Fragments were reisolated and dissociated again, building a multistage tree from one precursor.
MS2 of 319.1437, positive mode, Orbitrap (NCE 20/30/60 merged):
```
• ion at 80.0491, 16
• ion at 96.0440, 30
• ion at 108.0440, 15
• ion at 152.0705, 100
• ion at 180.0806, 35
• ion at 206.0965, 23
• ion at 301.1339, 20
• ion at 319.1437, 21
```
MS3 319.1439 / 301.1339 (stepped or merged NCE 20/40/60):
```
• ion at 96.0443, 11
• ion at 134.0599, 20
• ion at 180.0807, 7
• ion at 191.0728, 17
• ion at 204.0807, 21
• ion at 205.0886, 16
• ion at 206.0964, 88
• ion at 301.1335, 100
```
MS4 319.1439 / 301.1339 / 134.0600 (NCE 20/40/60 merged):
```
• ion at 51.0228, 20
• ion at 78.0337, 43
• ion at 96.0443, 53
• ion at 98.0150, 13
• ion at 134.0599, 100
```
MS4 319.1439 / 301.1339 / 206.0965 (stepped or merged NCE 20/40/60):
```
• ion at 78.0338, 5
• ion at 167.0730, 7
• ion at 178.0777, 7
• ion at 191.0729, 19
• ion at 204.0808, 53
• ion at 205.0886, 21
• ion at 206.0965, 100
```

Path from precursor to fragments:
C20H19N2O2+, minus H2O gives C20H17N2O+, minus C12H9N gives C8H8NO+
C20H19N2O2+, minus H2O gives C20H17N2O+, minus C5H5NO gives C15H12N+
ADDUCT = [M+H]+
FORMULA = C20H18N2O2
SMILES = OC(COc1ccccn1)Cn1c2ccccc2c2ccccc21
